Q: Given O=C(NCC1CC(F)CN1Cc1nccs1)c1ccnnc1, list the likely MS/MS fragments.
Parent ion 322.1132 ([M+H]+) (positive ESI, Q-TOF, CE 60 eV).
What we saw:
98.006 100 C4H4NS+
94.065 67 C6H8N+
114.072 46 C6H9FN+
107.024 29 C5H3N2O+
80.049 11 C5H6N+
136.051 8 C6H6N3O+
79.029 8 C4H3N2+
80.037 7 C4H4N2+
129.082 6 C6H10FN2+
81.045 6 C4H5N2+
67.054 6 C5H7+
86.006 6 C3H4NS+
82.066 5 C5H8N+
109.039 4 C5H5N2O+
93.057 4
78.034 3 C5H4N+
133.041 3 C7H5N2O+
